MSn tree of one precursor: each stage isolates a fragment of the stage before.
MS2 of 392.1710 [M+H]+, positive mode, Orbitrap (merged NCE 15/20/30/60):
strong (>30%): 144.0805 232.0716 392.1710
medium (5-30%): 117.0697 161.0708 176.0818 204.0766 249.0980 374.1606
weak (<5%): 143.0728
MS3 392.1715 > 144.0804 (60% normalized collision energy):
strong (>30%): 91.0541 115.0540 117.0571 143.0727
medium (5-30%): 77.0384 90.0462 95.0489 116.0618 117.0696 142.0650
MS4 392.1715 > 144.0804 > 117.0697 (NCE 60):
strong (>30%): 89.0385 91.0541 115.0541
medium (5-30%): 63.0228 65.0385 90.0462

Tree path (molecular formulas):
C21H22N5O3+ -(C11H12N4O3)-> C10H10N+ -(CHN)-> C9H9+
FORMULA	C21H21N5O3
NAME	N-[2-(1H-INDOL-3-YL)ETHYL]-1,3,7-TRIMETHYL-2,4-DIOXO-1H,2H,3H,4H-PYRIDO[2,3-D]PYRIMIDINE-5-CARBOXAMIDE
SMILES	Cc1cc(C(=O)NCCc2c[nH]c3ccccc23)c2c(=O)n(C)c(=O)n(C)c2n1
